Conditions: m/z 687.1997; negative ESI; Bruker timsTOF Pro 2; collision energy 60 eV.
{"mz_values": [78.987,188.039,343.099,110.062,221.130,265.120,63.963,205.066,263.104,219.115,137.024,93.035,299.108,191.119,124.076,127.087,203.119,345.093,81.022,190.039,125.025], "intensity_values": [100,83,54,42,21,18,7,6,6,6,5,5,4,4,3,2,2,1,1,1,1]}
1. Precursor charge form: [2M-H]-
2. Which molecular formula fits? C14H20N2O6S
3. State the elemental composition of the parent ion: C28H39N4O12S2-
4. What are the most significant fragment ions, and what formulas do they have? 265.120 C13H17N2O4-, 263.104 C13H15N2O4-, 221.130 C12H17N2O2-, 219.115 C12H15N2O2-, 188.039 C7H10NO3S-, 110.062 C6H8NO-, 78.987 CH3O2S-, 63.963 O2S-
5. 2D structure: Cc1oc(CNC(=O)C2CCCCN2S(C)(=O)=O)cc1C(=O)O
